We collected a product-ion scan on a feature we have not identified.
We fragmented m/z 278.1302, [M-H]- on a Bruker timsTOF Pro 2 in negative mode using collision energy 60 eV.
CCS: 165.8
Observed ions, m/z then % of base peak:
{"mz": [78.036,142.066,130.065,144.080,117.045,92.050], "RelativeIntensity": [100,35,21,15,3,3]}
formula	C17H17N3O
smiles	Cc1cccc2c(CC(=O)NCc3cccnc3)c[nH]c12
